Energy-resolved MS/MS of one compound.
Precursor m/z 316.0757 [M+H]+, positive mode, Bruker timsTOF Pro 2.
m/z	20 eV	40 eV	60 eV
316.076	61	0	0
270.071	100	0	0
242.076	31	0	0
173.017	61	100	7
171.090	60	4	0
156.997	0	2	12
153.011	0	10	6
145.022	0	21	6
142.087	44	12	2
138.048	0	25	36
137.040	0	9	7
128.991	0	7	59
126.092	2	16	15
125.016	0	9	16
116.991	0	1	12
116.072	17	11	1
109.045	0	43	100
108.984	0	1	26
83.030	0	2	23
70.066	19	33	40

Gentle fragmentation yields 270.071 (C13H14ClFNO2+) as the main ion, while stronger fragmentation makes 109.045 (C7H6F+) the main ion.
FRAGMENTS	270.071 C13H14ClFNO2+; 242.076 C12H14ClFNO+; 173.017 C8H7ClFO+; 171.090 C8H13NO3+; 145.022 C7H7ClF+; 142.087 C7H12NO2+; 128.991 C6H3ClF+; 126.092 C7H12NO+
FORMULA	C14H15ClFNO4
NAME	(2R)-1-[2-(2-chloro-4-fluorophenoxy)propanoyl]pyrrolidine-2-carboxylic acid
SMILES	CC(Oc1ccc(F)cc1Cl)C(=O)N1CCCC1C(=O)O
